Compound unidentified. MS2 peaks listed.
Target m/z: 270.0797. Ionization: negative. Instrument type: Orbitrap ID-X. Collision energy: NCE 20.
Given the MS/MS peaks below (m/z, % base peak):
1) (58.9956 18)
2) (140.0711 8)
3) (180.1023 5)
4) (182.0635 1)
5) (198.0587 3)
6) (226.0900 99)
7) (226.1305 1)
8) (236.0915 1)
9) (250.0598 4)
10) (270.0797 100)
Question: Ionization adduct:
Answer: [M-H]-
Question: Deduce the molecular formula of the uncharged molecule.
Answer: C12H17NO4S
Question: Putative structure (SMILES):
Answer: O=C(O)C1CC(NC(=O)C2CC3CCC2O3)CS1
